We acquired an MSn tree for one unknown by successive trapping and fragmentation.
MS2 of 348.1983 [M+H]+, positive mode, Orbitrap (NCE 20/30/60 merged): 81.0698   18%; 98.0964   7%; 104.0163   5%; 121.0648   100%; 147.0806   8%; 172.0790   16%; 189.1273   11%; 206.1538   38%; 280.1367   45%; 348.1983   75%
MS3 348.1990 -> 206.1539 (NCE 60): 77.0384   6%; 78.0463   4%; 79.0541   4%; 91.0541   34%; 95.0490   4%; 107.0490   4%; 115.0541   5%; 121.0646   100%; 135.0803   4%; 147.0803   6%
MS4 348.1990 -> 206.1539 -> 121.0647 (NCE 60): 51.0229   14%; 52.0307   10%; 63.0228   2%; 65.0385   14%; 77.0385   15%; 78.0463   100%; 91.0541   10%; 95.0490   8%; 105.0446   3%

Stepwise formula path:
C20H30NO2S+ -(C7H10OS)-> C13H20NO+ -(C5H11N)-> C8H9O+
Q: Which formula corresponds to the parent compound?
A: C20H29NO2S
Q: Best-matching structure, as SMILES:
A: COc1ccc(C2CCCCN(C(=O)CSC3CCCC3)C2)cc1
